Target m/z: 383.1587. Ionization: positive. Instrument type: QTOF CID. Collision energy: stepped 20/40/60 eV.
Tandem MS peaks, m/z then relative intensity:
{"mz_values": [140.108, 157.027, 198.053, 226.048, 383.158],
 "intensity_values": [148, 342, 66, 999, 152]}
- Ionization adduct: [M+H]+
- Candidate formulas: C13H27Cl2F3N4O (+0.1 ppm), C19H21F3N2O3 (+2.6 ppm), C19H24F2N2O2S (-3.2 ppm), C19H27O6P (-8.1 ppm); 108 CHNOPSFCl formulas within 10 ppm
- Assigned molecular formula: C19H21F3N2O3
- Annotate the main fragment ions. 226.048 C11H7F3NO+, 198.053 C10H7F3N+, 140.108 C8H14NO+
- From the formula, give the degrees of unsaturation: 9
- Identify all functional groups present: carboxylic acid, amide, benzene ring, indole, piperidine, trifluoromethyl
- Can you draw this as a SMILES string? Cn1c(C(=O)N2CCCCC2CCC(=O)O)cc2cc(C(F)(F)F)ccc21
